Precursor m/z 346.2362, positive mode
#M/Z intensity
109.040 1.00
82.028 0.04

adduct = [M+H]+
formula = C17H27N7O
fragments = 109.040 C5H5N2O+, 82.028 C4H4NO+
smiles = CCC(CC)n1ncc(C(=O)N2CCCC(c3n[nH]c(N)n3)C2)c1C
name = 3-{1-[5-methyl-1-(pentan-3-yl)-1H-pyrazole-4-carbonyl]piperidin-3-yl}-1H-1,2,4-triazol-5-amine
instrument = Bruker timsTOF Pro 2
collision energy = 60 eV
ccs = 187.7
